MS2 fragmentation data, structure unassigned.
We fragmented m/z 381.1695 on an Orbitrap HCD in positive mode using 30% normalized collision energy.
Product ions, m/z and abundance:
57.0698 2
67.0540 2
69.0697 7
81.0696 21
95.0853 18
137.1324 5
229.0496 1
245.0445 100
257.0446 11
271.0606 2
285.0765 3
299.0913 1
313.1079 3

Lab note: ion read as [M+H]+, so M = 381.1695 - 1.0073 = 380.1622 Da.
Against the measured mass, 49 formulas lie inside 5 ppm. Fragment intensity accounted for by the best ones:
C21H26F2O2S +0.2 ppm, 100%
C23H24O5 -0.4 ppm, 100%
C16H24N6O3S -2.2 ppm, 100%
C23H24O5 and C21H26F2O2S explain the fragments about equally well. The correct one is C23H24O5 (-0.4 ppm, RDBE 12).
The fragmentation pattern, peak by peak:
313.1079 C18H17O5+, loss of isoprene (C5H8)
257.0446 C14H9O5+, loss of C9H16
245.0445 C13H9O5+, loss of C10H16
137.1324 C10H17+, loss of C13H8O5
81.0696 C6H9+, loss of C17H16O5
69.0697 C5H9+, loss of C18H16O5; prenyl cation
Matched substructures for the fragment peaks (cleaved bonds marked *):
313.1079 *CC(C)=CCOc1ccc2oc3cc(O)cc(O)c3c(=O)c2c1
257.0446 *COc1ccc2oc3cc(O)cc(O)c3c(=O)c2c1
245.0445 *Oc1ccc2oc3cc(O)cc(O)c3c(=O)c2c1
137.1324 *CC=C(C)CCC=C(C)C
Into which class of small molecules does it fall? Organoheterocyclic compounds > Benzopyrans > 1-benzopyrans
The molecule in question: 7-[(2E)-3,7-dimethylocta-2,6-dienoxy]-1,3-dihydroxyxanthen-9-one (C23H24O5), SMILES CC(C)=CCCC(C)=CCOc1ccc2oc3cc(O)cc(O)c3c(=O)c2c1.
